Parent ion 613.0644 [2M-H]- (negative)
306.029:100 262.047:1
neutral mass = 307.0360
formula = C13H10ClN3O4
rdbe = 10
instrument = Bruker timsTOF Pro 2
collision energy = 20 eV
ccs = 242.2
